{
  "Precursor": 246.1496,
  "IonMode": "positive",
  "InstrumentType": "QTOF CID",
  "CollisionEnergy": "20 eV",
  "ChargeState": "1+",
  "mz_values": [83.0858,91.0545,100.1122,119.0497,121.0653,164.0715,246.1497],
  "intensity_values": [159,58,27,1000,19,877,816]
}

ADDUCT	[M+H]+
FORMULA	C15H19NO2
SMILES	C1(C(=O)NC2CCCCC2)Cc2ccccc2O1
